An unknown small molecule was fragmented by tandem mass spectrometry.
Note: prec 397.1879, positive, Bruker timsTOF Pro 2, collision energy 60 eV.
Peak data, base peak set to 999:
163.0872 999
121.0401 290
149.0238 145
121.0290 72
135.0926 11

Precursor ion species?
[M+H]+
Predicted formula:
C21H24N4O4
Canonical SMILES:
CC1CCn2ncc(C(=O)N3CCN(C(=O)c4ccc5c(c4)OCO5)CC3)c2C1
Library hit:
1-(1,3-dioxaindane-5-carbonyl)-4-{5-methyl-4H,5H,6H,7H-pyrazolo[1,5-a]pyridine-3-carbonyl}piperazine
